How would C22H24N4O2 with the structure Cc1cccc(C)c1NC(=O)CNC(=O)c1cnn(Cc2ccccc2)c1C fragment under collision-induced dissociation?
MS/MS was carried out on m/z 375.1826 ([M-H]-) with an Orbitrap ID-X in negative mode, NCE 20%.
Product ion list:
**Tall (above 30% of base peak)** 375.1813
**Medium (5-30%)** 254.0924 203.0816 120.0812
